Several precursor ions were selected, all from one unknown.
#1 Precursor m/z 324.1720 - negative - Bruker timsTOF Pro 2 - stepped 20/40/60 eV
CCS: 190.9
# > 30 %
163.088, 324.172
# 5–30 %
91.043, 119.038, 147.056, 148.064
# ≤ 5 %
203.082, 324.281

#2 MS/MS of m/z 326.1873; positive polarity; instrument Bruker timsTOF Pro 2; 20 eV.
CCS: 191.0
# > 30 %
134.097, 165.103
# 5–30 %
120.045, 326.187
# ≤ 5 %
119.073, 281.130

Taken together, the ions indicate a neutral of 325.1793 from 324.1720 as [M-H]-, 325.1800 from 326.1873 as [M+H]+.
Molecular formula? C19H23N3O2. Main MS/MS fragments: from the [M-H]- precursor, 163.088 C9H11N2O-; 148.064 C8H8N2O-; 147.056 C8H7N2O-; 119.038 C7H5NO-; 91.043 C6H5N-. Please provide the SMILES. CCc1ccccc1NCC(=O)Nc1ccc(C(=O)N(C)C)cc1.
